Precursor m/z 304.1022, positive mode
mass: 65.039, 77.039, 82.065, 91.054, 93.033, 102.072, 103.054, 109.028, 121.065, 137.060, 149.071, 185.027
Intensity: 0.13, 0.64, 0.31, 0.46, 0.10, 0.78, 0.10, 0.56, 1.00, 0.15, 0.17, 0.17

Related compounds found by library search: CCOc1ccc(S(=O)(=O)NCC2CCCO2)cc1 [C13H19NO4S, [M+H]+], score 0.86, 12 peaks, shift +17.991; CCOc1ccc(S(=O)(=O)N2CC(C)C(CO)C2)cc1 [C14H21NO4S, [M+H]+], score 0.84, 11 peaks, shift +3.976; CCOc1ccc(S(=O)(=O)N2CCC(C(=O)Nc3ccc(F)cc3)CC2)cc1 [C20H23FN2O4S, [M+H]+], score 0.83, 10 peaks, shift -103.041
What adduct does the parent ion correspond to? [M+H]+
Monoisotopic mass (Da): 303.0941
Candidate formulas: C13H18FNO4S (+2.9 ppm), C10H17ClF3N3O2 (-4.0 ppm), C11H15F2N5OS (-5.3 ppm), C7H19FN5O3PS (+6.3 ppm); 41 CHNOPSFCl formulas within 10 ppm
Candidate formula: C13H18FNO4S
Which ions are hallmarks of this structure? 77.039 = phenyl
Molecular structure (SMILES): CCOc1ccc(S(=O)(=O)N2CC(F)CC2CO)cc1
Instrument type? Bruker timsTOF Pro 2
Collision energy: 40 eV
CCS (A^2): 164.1
